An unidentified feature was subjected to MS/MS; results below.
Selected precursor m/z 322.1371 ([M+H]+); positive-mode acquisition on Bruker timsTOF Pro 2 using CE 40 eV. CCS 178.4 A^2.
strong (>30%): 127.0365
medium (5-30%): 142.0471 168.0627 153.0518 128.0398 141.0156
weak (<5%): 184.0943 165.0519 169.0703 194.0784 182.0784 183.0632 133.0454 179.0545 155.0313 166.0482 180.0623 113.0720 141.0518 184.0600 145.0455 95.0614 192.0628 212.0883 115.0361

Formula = C16H17F2N3O2
Smiles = Fc1ccc(C2OCCC2NCc2noc(C3CC3)n2)cc1F
Name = N-[(5-cyclopropyl-1,2,4-oxadiazol-3-yl)methyl]-2-(3,4-difluorophenyl)oxolan-3-amine
